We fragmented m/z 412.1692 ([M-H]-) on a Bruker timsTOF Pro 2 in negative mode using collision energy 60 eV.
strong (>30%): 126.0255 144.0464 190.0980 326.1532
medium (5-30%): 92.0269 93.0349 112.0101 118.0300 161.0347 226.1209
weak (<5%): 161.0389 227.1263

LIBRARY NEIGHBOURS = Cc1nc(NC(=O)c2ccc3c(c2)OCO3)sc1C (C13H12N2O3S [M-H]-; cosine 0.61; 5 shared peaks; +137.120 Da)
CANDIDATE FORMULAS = C22H27N3O3S (-2.0 ppm), C13H26F2N7O4P (+3.1 ppm), C14H28FN5O6S (+4.9 ppm); 116 CHNOPSFCl formulas within 10 ppm
FORMULA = C22H27N3O3S
SMILES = COc1ccccc1C(=O)N1C(C(=O)Nc2nc(C)c(C)s2)CC2CCCCC21
NAME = N-(4,5-dimethyl-1,3-thiazol-2-yl)-1-(2-methoxybenzoyl)-octahydro-1H-indole-2-carboxamide
